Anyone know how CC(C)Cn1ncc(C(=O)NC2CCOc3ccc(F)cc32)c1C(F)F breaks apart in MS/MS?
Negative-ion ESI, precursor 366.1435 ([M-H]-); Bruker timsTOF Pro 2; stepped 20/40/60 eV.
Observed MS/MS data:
high (over 30%): m/z 366.143 [C18H19F3N3O2-]
mid (5 to 30%): m/z 106.066 [C7H8N-]; 111.025 [C6H4FO-]; 138.011 [C5HFN3O-]; 138.036 [C7H5FNO-]; 151.056 [C9H8FO-]; 173.090 [C8H11F2N2-]; 298.099 [C16H13FN3O2-]; 326.130 [C18H17FN3O2-]; 338.111 [C16H15F3N3O2-]
low (up to 5%): m/z 117.027 [C4H3F2N2-]; 133.078 [C8H9N2-]; 136.021 [C7H3FNO-]; 153.083 [C8H10FN2-]; 176.083 [C9H10N3O-]; 195.080; 216.095 [C9H12F2N3O-]; 241.029; 298.135 [C17H17FN3O-]
